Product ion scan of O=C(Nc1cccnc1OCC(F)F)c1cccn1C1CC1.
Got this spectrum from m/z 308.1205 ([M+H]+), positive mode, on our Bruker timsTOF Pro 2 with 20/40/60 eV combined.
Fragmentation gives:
Large	79.054 106.066 134.061 215.100 308.121
Medium	77.039 108.081 201.048
